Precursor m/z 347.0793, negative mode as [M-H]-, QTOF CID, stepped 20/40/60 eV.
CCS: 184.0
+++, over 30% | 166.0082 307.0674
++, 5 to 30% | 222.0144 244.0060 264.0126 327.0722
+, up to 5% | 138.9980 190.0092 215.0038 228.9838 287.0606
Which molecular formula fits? C13H15F3N4O2S
Canonical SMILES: Cc1nsc2ncn(CC(=O)N(CC(F)(F)F)C(C)C)c(=O)c12
